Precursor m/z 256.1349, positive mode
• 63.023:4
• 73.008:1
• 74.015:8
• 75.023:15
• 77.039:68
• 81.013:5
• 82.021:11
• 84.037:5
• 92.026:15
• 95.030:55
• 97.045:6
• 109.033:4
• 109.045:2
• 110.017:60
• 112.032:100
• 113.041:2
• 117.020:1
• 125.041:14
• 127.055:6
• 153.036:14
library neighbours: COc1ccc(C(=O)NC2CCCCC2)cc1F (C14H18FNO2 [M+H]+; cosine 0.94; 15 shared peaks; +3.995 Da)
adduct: [M+H]+
candidate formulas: C13H18FNO3 (+2.2 ppm), C8H19ClFN5O (+5.5 ppm), C11H15F2N5 (-7.6 ppm); 16 CHNOPSFCl formulas within 10 ppm
formula: C13H18FNO3
fragments: 153.036 C8H6FO2+, 125.041 C7H6FO+, 112.032 C6H5FO+, 110.017 C6H3FO+, 95.030 C6H4F+, 92.026 C6H4O+, 77.039 C6H5+, 75.023 C6H3+
groups: amide; alcohol; methoxy; benzene ring; aryl fluoride
smiles: COc1cccc(C(=O)NC(C)(CC)CO)c1F
instrument: Bruker timsTOF Pro 2
collision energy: 60 eV
ccs: 155.8
